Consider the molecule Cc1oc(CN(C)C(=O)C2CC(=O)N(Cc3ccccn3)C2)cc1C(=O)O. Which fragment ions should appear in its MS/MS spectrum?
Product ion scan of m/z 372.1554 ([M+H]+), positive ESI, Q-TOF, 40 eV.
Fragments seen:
>30%	121.029	139.040
5-30%	92.051	121.077	203.082	234.125
<5%	216.114
